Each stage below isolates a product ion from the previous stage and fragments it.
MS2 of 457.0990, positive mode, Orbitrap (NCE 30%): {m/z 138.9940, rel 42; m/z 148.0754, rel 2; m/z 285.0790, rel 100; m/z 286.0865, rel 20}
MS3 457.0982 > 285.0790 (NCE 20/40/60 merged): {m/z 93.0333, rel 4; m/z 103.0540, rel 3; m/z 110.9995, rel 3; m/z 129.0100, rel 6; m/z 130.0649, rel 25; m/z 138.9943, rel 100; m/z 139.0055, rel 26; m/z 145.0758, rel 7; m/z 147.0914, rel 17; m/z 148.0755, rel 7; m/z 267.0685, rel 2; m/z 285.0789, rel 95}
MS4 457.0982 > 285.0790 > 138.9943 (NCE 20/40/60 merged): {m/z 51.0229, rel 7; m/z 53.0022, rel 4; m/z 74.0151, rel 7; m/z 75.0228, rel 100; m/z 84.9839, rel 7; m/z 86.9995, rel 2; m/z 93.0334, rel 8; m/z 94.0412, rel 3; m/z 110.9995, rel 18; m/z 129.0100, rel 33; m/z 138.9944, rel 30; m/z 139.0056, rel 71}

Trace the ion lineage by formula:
C23H22ClN2O4S+ -(C7H8O3S)-> C16H14ClN2O+ -(C9H10N2)-> C7H4ClO+
Which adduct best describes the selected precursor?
[M+H]+
Formula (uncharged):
C23H21ClN2O4S
Structure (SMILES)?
COc1ccc(S(=O)(=O)N2CCCc3cc(NC(=O)c4ccccc4Cl)ccc32)cc1
Name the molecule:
2-chloro-N-[1-(4-methoxybenzenesulfonyl)-1,2,3,4-tetrahydroquinolin-6-yl]benzamide
